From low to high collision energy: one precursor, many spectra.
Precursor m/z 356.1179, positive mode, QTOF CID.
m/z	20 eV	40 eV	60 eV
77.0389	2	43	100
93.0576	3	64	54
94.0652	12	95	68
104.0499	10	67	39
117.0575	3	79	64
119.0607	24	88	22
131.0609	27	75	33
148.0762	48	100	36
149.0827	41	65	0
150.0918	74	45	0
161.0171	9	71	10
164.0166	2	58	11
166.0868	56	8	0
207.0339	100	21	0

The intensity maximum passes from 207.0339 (C8H7N4OS+) at low energy to 77.0389 (C6H5+) at high energy.
adduct	[M+H]+
fragments	207.0339 C8H7N4OS+, 164.0166 C8H6NOS+, 150.0918 C9H12NO+, 148.0762 C9H10NO+, 117.0575 C8H7N+, 104.0499 C7H6N+, 94.0652 C6H8N+, 93.0576 C6H7N+
formula	C17H17N5O2S
smiles	CC(C(=O)Nc1ccccc1)S(=O)Cc1nnnn1-c1ccccc1
